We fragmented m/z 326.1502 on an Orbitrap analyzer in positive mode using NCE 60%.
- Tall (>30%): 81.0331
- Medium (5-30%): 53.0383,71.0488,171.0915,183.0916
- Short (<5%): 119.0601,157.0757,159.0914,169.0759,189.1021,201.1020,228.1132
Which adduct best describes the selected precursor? [M+H]+. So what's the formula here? C18H19N3O3. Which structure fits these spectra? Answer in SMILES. O=C(Cn1c(C2CCCO2)nc2ccccc21)NCc1ccco1.
